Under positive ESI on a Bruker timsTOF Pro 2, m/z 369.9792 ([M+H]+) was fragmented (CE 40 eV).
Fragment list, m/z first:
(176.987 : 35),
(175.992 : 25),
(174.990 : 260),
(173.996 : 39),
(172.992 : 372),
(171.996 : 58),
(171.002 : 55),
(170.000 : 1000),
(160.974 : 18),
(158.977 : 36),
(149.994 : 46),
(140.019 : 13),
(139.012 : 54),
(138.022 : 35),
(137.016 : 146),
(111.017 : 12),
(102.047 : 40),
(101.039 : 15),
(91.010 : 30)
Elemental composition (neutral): C12H8Cl2F3N3OS. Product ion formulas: 172.992 C8H7Cl2+; 170.000 C3H3F3N3S+; 137.016 C8H6Cl+. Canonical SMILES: O=C(CCc1cccc(Cl)c1Cl)Nc1nnc(C(F)(F)F)s1. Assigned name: 3-(2,3-dichlorophenyl)-N-[5-(trifluoromethyl)-1,3,4-thiadiazol-2-yl]propanamide.
